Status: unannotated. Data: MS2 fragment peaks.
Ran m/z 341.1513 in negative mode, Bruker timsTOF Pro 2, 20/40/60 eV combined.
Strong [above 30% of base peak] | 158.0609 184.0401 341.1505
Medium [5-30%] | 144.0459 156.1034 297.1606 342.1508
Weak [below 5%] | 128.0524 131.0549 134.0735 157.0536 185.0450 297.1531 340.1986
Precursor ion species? [M-H]-. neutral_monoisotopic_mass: 342.1580. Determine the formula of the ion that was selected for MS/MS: C19H21N2O4-. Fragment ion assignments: 297.1606 C18H21N2O2-, 184.0401 C11H6NO2-, 158.0609 C10H8NO-, 156.1034 C8H14NO2-, 144.0459 C9H6NO-. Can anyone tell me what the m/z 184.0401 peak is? C11H6NO2-. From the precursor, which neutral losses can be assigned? CO2 (carbon dioxide) to 297.1606. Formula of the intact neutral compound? C19H22N2O4. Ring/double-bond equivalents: 10. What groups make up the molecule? carboxylic acid, amide, benzene ring, pyridine. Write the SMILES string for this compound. C1(CC(=O)O)CCCN(C(=O)Cn2ccc(=O)c3ccccc32)CC1. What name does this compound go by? 2-{1-[2-(4-oxo-1,4-dihydroquinolin-1-yl)acetyl]azepan-4-yl}acetic acid.
